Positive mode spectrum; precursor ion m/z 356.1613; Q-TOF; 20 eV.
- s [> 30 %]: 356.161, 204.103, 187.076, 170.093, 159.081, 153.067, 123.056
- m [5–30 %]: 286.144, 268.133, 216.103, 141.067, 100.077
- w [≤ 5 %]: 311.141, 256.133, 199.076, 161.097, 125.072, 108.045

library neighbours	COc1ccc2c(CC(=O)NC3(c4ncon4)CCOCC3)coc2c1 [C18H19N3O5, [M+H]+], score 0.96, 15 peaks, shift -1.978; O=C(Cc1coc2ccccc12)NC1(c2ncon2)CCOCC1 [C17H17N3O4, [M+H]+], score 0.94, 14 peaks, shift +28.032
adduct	[M+H]+
neutral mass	355.1532
formula	C19H21N3O4
fragments	170.093 C7H12N3O2+, 159.081 C11H11O+, 153.067 C7H9N2O2+
smiles	Cc1ccc2c(CC(=O)NC3(c4ncon4)CCOCC3)coc2c1C
